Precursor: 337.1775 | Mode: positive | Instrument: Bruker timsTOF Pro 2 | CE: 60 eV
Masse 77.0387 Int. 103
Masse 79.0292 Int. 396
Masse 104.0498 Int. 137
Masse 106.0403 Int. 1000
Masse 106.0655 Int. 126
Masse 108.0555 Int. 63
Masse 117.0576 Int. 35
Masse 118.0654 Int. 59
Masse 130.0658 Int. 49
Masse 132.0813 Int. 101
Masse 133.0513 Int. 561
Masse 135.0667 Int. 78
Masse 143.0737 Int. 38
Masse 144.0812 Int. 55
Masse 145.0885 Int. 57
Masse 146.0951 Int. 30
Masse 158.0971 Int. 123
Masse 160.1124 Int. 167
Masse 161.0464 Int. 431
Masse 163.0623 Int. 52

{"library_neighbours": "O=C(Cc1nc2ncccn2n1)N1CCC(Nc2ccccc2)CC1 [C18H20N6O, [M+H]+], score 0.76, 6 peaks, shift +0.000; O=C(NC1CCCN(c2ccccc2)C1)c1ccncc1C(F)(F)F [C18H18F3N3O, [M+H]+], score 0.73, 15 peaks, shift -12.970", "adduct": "[M+H]+", "formula": "C18H20N6O", "fragments": "161.0464 C7H5N4O+, 160.1124 C11H14N+, 133.0513 C6H5N4+, 106.0655 C7H8N+, 104.0498 C7H6N+", "smiles": "c1cccc(N2CCC(CNC(=O)Cc3nc4ncccn4n3)C2)c1"}
